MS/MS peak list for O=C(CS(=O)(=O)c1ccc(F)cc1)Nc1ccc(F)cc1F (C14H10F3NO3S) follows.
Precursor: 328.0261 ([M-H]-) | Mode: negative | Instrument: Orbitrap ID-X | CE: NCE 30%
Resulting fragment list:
INTENSE:
173.0068
MODERATE:
63.9619, 198.9861
FAINT:
78.9854
